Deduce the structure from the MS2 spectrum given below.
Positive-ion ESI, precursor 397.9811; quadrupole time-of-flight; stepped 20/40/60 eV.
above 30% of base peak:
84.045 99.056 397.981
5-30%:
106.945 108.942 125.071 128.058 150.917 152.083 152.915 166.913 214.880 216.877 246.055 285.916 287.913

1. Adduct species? [M+H]+
2. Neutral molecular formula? C12H13Cl2N3O4S2
3. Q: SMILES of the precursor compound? CCc1nnc(C2CN(S(=O)(=O)c3cc(Cl)sc3Cl)CCO2)o1
